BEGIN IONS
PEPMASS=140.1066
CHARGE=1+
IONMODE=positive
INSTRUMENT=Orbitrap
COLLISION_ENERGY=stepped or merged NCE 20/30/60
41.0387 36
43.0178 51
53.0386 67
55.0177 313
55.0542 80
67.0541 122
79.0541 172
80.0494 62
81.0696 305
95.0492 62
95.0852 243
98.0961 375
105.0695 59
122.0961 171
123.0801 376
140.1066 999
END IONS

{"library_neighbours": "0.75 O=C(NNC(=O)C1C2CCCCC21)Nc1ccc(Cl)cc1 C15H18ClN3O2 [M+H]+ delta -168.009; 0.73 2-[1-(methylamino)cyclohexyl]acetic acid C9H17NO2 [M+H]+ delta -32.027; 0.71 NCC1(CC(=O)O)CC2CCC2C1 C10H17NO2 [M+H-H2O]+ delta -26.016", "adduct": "[M+H-H2O]+", "neutral_mass": "157.1103", "formula": "C8H15NO2", "fragments": "123.0801 C8H11O+, 98.0961 C6H12N+, 55.0177 C3H3O+", "smiles": "NCC1(CC(=O)O)CCCC1", "name": "Gababutin"}
